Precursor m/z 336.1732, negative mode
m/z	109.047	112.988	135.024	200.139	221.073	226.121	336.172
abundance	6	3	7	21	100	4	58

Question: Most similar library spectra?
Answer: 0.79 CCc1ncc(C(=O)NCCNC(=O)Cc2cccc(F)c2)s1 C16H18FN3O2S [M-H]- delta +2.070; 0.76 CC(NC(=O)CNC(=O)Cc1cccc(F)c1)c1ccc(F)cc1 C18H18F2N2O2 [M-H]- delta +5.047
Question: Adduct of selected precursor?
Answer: [M-H]-
Question: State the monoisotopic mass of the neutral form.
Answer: 337.1802
Question: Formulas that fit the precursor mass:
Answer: C18H28NO3P (-0.6 ppm), C17H24FN3O3 (+0.9 ppm), C10H24FN9OS (-1.1 ppm), C17H24F5N (-7.2 ppm); 28 CHNOPSFCl formulas within 10 ppm
Question: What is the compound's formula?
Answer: C17H24FN3O3
Question: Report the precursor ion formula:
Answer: C17H23FN3O3-
Question: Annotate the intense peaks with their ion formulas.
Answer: 221.073 C11H10FN2O2-; 200.139 C9H18N3O2-; 109.047 C7H6F-
Question: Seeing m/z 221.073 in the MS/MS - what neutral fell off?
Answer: C6H13NO
Question: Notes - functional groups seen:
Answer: amide; methoxy; urea; benzene ring; piperidine; aryl fluoride
Question: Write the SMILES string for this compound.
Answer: c1(F)ccc(CC(=O)NCCNC(=O)N2CCCC(OC)C2)cc1
Question: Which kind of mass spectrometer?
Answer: Bruker timsTOF Pro 2
Question: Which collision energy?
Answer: 20 eV
Question: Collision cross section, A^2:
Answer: 178.4
